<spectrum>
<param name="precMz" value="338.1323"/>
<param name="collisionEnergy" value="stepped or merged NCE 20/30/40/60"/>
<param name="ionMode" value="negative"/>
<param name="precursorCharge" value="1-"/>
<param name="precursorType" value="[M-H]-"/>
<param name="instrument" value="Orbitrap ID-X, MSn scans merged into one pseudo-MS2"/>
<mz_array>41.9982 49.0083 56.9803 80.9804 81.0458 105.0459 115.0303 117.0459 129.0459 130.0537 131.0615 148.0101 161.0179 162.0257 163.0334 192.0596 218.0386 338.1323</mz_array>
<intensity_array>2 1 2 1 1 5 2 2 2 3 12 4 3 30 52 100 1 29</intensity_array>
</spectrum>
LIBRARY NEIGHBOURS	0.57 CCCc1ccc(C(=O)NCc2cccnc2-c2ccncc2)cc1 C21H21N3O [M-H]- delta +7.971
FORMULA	C19H21N3OS
SMILES	CCC(C(=O)NCCc1ncc(-c2cccs2)[nH]1)c1ccccc1
